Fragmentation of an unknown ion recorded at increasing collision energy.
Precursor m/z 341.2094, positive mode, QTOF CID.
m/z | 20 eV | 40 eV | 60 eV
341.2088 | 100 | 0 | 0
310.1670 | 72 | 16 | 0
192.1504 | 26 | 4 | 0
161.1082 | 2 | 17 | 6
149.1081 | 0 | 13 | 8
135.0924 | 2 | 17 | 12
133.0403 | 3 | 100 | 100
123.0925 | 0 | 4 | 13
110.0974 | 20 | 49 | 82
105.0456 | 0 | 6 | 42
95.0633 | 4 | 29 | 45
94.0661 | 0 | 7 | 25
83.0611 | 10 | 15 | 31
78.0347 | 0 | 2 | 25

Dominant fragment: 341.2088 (C18H25N6O+) at low energy, 133.0403 (C7H5N2O+) at high energy.
What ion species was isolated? [M+H]+. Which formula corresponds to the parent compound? C18H24N6O. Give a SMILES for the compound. c1(C2C(CNC(=O)c3cc(C#N)cn3C)CCCN2C)cncn1C.
